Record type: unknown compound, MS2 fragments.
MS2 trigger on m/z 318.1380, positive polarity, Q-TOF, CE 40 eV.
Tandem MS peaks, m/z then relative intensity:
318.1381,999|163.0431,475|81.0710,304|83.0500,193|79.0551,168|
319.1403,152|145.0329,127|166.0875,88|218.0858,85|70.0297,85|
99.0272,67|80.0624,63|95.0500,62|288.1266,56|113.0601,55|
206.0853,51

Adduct [M+H]+ -> M = 318.1380 - 1.0073 = 317.1307 Da
Neutral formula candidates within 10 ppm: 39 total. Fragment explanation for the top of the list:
C12H17F2N5O3 +2.5 ppm, 89%
C14H23NO5S +3.2 ppm, 93%
C15H16FN5O2 +6.1 ppm, 89%
Most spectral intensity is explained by C14H23NO5S; it sits at +3.2 ppm with RDBE 4.
The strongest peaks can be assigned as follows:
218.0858 C9H16NO3S+, loss of C5H8O2
166.0875 C9H12NO2+, loss of C5H12O3S
163.0431 C6H11O3S+, loss of C8H13NO2
145.0329 C6H9O2S+, loss of C8H15NO3
83.0500 C5H7O+, loss of C9H17NO4S
81.0710 C6H9+, loss of C8H15NO5S
79.0551 C6H7+, loss of C8H17NO5S
Rough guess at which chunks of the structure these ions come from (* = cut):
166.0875 *CCN(C*)C(=O)C1(CC)COC1
145.0329 *CC1(*)CCS(=O)(=O)CC1
83.0500 *C1(CC)COC1
Answer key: 4-(3-ethyloxetane-3-carbonyl)-1-oxa-9lambda6-thia-4-azaspiro[5.5]undecane-9,9-dione (C14H23NO5S); SMILES O=S1(=O)CCC2(CC1)CN(C(=O)C1(CC)COC1)CCO2
